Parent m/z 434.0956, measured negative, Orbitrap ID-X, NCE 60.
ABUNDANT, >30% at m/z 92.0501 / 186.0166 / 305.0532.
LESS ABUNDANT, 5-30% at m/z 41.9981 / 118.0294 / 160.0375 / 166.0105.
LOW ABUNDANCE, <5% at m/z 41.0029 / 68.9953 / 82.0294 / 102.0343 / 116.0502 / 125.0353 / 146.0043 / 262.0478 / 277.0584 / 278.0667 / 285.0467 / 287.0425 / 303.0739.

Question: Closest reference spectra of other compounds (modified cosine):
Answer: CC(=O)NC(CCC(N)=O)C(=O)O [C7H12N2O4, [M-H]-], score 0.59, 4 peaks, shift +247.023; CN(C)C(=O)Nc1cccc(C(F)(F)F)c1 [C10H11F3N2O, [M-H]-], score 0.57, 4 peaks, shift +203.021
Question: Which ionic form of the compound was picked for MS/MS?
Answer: [M+HCOO]-
Question: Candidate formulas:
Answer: C16H19Cl2F2N5 (-3.0 ppm), C19H14F3N3O3 (-3.4 ppm), C15H10F3N9O (+3.5 ppm); 77 CHNOPSFCl formulas within 5 ppm
Question: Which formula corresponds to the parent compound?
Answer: C19H14F3N3O3
Question: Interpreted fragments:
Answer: 166.0105 C8H2F2NO-; 125.0353 C5H5N2O2-; 118.0294 C7H4NO-; 92.0501 C6H6N-; 82.0294 C4H4NO-; 41.9981 CNO-
Question: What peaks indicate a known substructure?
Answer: 41.9981 = cyanate
Question: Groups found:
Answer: amide; benzene ring; trifluoromethyl
Question: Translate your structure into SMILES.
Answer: Cc1cc(C(=O)Nc2cccc(C(=O)Nc3cccc(C(F)(F)F)c3)c2)on1
